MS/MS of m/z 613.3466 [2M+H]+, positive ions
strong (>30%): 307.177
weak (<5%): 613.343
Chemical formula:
C15H22N4O3
Instrument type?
Bruker timsTOF Pro 2
Energy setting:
20 eV
CCS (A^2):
236.3
